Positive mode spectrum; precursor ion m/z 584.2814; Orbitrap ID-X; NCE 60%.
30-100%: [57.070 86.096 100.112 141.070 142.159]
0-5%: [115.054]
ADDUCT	[M+H]+
FORMULA	C33H43Cl2N3O2
DIAGNOSTIC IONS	57.070 = butyl cation
SMILES	c1ccc2ccc(COC(CN3CCN(C(=O)CN(CC(C)C)CC(C)C)CC3)c3ccc(Cl)cc3Cl)cc2c1
